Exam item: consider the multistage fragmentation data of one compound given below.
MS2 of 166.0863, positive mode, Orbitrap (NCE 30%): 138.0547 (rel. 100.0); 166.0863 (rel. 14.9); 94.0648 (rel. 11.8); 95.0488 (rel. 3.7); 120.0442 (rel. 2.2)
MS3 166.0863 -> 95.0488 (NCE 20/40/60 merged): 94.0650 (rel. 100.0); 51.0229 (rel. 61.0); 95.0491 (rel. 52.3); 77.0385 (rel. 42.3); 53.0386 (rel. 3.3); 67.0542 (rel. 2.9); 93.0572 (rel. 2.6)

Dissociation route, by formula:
C9H12NO2+ -(C3H5NO)-> C6H7O+
1. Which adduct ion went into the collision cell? [M+H]+
2. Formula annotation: C9H11NO2
3. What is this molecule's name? Ethyl 3-aminobenzoate
4. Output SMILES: CCOC(=O)c1cccc(N)c1
